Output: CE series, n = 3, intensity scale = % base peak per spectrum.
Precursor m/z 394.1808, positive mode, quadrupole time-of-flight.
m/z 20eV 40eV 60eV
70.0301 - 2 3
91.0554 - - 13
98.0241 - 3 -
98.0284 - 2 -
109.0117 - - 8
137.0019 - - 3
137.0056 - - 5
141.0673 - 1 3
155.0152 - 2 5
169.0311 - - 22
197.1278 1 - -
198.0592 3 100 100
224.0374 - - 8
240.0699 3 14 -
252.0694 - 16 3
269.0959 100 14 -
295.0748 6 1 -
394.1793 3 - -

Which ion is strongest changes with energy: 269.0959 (C12H17N2O3S+) at the low end, 198.0592 (C9H12NO2S+) at the high end.
- Adduct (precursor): [M+H]+
- What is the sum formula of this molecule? C19H27N3O4S
- Tentative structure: O=C(NCCC(=O)N1CCS(=O)(=O)c2ccccc2C1)NC1CCCCC1
